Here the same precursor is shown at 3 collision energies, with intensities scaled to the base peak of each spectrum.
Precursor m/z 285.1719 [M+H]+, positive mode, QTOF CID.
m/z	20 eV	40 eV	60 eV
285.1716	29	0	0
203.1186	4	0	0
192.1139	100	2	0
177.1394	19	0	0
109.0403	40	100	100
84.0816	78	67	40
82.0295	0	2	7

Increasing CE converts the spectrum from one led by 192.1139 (C10H14N3O+) to one led by 109.0403 (C5H5N2O+).
Fragment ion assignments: 192.1139 C10H14N3O+, 177.1394 C11H17N2+, 109.0403 C5H5N2O+, 84.0816 C5H10N+
Formula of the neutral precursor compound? C16H20N4O
Structural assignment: C1CCC(Nc2ccccc2)CN1C(=O)c1cn[nH]c1C
Chemical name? 1-(5-methyl-1H-pyrazole-4-carbonyl)-N-phenylpiperidin-3-amine
